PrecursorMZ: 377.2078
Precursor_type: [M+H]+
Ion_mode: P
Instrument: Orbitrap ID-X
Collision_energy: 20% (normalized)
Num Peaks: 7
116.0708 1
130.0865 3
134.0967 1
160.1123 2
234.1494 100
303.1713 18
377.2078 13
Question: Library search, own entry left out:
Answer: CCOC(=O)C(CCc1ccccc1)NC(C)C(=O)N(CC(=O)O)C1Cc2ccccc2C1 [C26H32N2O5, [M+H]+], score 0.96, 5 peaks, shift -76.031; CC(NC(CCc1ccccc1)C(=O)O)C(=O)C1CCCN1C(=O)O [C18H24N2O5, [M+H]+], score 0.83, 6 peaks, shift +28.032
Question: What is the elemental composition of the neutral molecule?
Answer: C20H28N2O5
Question: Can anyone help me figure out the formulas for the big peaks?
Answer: 303.1713 C17H23N2O3+; 234.1494 C14H20NO2+
Question: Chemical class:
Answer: Amino acids, peptides, and analogues
Question: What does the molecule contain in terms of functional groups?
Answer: carboxylic acid, ester, amide, secondary amine, benzene ring, pyrrolidine
Question: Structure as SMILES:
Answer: CCOC(=O)C(CCc1ccccc1)NC(C)C(=O)N1CCCC1C(=O)O
Question: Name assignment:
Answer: enalapril
